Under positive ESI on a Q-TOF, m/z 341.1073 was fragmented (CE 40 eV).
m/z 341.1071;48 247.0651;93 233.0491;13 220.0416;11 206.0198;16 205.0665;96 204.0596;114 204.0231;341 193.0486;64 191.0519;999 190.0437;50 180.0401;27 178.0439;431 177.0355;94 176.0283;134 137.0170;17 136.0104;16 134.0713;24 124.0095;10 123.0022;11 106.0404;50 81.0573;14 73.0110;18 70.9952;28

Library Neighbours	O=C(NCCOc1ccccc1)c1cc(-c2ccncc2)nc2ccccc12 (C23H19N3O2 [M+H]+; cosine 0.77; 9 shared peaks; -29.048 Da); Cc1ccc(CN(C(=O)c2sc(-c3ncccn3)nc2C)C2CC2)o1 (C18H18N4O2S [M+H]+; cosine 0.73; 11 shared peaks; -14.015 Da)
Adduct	[M+H]+
Formula	C17H16N4O2S
Smiles	Cc1nc(-c2ncccn2)sc1C(=O)NCCOc1ccccc1
